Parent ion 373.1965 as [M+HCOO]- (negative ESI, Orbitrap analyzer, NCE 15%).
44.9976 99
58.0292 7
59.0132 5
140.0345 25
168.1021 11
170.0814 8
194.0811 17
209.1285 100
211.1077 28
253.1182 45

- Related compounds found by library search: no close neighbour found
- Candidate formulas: C17H29FN2OS (-0.5 ppm), C16H31ClF2O2 (+0.7 ppm), C16H28N2O5 (-4.6 ppm); 16 CHNOPSFCl formulas within 5 ppm
- Formula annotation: C16H28N2O5
- Molecular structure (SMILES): CCCC(NC(=O)OC(C)(C)C)C(OC(C)=O)C(=O)NC1CC1
